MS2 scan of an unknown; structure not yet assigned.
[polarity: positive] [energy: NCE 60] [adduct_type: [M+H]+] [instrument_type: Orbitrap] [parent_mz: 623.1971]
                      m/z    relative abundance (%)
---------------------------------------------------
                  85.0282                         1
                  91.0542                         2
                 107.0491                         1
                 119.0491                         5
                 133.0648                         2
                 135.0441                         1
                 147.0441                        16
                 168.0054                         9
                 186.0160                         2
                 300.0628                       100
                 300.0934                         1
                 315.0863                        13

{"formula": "C29H34O15", "class": "Flavonoid glycosides", "smiles": "COc1ccc(-c2cc(=O)c3c(O)c(OC)c(OC4OC(CO)C(O)C(O)C4OC4OC(C)C(O)C(O)C4O)cc3o2)cc1"}
